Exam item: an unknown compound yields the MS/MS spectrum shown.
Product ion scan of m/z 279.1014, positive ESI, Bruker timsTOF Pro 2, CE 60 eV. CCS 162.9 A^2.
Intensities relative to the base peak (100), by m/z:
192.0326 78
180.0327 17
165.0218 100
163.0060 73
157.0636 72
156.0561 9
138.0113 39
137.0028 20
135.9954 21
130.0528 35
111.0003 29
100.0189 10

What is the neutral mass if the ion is [M+H]+? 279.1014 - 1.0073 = 278.0941 Da.
Candidates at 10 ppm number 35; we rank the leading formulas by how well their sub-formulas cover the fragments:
C13H15ClN4O +2.5 ppm, 96%
C12H15N4O2P +3.1 ppm, 96%
C11H11FN6O2 +4.9 ppm, 90%
Equal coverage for C13H15ClN4O and C12H15N4O2P in the MS/MS; the formula we report is C13H15ClN4O (+2.5 ppm, RDBE 8).
Fragment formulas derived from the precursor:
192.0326 C9H7ClN3+, loss of C4H9NO
180.0327 C8H7ClN3+, loss of C5H9NO
165.0218 C8H6ClN2+, loss of C5H10N2O
163.0060 C8H4ClN2+, loss of C5H12N2O
130.0528 C8H6N2+, loss of C5H10ClN2O
Each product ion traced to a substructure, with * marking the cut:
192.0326 *CNc1ncnc2cc(Cl)ccc12
180.0327 *Nc1ncnc2cc(Cl)ccc12
165.0218 *c1ncnc2cc(Cl)ccc12
163.0060 *c1ncnc2cc(Cl)ccc12
The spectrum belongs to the C13H15ClN4O compound c1nc(NCC(C)(C)C(N)=O)c2ccc(Cl)cc2n1.
